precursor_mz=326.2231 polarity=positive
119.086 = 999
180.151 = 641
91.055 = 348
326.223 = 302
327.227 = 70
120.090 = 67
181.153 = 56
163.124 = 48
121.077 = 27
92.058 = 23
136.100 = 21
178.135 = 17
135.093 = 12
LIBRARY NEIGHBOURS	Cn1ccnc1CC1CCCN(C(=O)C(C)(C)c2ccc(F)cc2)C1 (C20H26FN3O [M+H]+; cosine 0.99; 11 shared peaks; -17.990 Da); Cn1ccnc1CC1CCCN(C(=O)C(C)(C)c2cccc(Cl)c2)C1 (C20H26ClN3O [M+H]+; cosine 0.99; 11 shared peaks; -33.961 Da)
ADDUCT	[M+H]+
FORMULA	C20H27N3O
SMILES	C1(Cc2nccn2C)CCCN(C(=O)C(C)(C)c2ccccc2)C1
INSTRUMENT	Bruker timsTOF Pro 2
COLLISION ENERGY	40 eV
CCS	179.2
